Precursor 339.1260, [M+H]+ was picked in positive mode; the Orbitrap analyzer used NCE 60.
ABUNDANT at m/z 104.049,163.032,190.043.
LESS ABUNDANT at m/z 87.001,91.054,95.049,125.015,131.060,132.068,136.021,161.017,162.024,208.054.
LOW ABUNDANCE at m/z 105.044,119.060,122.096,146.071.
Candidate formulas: C11H20F5N2O2P (+1.4 ppm), C18H15FN4O2 (+2.4 ppm), C10H19F5N4OS (-3.7 ppm), C18H18N4OS (-4.2 ppm); 37 CHNOPSFCl formulas within 5 ppm
Formula: C18H18N4OS
To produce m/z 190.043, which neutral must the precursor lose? C9H11NO
Write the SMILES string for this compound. CCc1cccc(NC(=O)CSc2ncnn2-c2ccccc2)c1
